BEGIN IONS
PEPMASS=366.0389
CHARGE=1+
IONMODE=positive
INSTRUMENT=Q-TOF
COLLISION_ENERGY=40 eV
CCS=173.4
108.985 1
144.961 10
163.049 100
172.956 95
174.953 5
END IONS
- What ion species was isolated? [M+H]+
- Which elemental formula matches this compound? C14H12Cl2F3N3O
- Chemical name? 2,3-dichloro-N-methyl-N-{[1-(2,2,2-trifluoroethyl)-1H-imidazol-2-yl]methyl}benzamide
- Identify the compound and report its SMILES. n1(CC(F)(F)F)ccnc1CN(C)C(=O)c1cccc(Cl)c1Cl
